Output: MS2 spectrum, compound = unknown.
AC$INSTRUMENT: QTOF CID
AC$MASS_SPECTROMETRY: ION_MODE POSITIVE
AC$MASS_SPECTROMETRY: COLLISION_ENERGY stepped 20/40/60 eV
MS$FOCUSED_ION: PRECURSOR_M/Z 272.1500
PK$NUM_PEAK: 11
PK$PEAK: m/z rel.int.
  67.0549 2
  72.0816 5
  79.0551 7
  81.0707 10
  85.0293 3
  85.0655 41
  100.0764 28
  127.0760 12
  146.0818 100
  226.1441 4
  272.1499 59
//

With [M+H]+ as the ion type, we get M = 272.1500 - 1.0073 = 271.1427.
Neutral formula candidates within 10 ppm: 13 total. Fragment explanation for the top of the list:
C13H21NO5 +2.8 ppm, 100%
C11H18FN5O2 -6.4 ppm, 53%
C7H22N5O4P +6.6 ppm, 84%
C13H21NO5 accounts for the largest share of fragment intensity and is selected (+2.8 ppm, RDBE 4).
Given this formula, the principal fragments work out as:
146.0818 C6H12NO3+, loss of C7H10O2
127.0760 C7H11O2+, loss of C6H11NO3
100.0764 C5H10NO+, loss of C8H12O4; methylene-morpholinium
85.0655 C5H9O+, loss of C8H13NO4
81.0707 C6H9+, loss of C7H13NO5
79.0551 C6H7+, loss of C7H15NO5
72.0816 C4H10N+, loss of C9H12O5
Fragmentation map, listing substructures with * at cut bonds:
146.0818 *N1CC(C)OC(C(=O)O)C1
127.0760 *C(=O)CC1CCCCO1
100.0764 *C1CN(*)CC(C)O1
85.0655 *C1CCCCO1
Annotated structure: rac-(2R,6S)-6-methyl-4-[2-(oxan-2-yl)acetyl]morpholine-2-carboxylic acid (C13H21NO5), CC1CN(C(=O)CC2CCCCO2)CC(C(=O)O)O1
